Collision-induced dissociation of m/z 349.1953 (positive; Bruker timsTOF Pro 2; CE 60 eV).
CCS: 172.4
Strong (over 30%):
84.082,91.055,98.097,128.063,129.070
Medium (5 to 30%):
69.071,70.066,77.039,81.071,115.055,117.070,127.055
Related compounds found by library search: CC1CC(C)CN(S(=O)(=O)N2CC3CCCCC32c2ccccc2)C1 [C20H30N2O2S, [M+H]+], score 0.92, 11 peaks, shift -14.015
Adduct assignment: [M+H]+
Possible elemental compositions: C12H28N8S2 (+0.5 ppm), C19H28N2O2S (+2.5 ppm), C16H29F5S (-8.6 ppm), C19H25FN2O3 (+8.9 ppm); 41 CHNOPSFCl formulas within 10 ppm
Assigned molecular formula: C19H28N2O2S
Can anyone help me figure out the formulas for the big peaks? 129.070 C10H9+, 98.097 C6H12N+, 91.055 C7H7+
Suggested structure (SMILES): CC1CCCN(S(=O)(=O)N2CC3CCCCC32c2ccccc2)C1
